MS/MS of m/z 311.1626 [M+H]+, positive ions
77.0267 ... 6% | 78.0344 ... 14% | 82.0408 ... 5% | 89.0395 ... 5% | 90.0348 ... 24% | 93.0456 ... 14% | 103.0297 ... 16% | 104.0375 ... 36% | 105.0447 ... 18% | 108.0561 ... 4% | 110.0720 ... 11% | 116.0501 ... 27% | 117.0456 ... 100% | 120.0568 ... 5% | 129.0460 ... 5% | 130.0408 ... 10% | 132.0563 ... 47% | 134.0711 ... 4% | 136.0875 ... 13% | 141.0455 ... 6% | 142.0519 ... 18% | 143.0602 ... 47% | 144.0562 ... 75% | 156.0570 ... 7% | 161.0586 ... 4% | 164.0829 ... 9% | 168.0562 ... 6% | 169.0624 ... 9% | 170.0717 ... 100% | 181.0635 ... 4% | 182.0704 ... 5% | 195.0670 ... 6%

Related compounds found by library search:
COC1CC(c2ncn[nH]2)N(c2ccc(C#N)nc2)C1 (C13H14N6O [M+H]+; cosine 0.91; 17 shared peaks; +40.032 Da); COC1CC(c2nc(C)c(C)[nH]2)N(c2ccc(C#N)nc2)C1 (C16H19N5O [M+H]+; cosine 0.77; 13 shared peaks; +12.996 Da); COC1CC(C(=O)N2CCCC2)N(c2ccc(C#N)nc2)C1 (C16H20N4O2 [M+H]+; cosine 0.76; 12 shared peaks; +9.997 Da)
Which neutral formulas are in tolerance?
C16H18N6O (+3.6 ppm), C12H24ClFN4O2 (-6.0 ppm), C15H28ClFOS (+6.4 ppm), C13H28ClN2O2P (-7.6 ppm), C13H24F2N2O2S (+8.6 ppm); 31 CHNOPSFCl formulas within 10 ppm
So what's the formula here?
C16H18N6O
Give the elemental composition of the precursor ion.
C16H19N6O+
m/z 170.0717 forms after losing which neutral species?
C6H11N3O
Canonical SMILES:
COC1CC(c2nc(C3CC3)n[nH]2)N(c2ccc(C#N)nc2)C1
Which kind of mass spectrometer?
Bruker timsTOF Pro 2
Which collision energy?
60 eV
CCS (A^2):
179.9
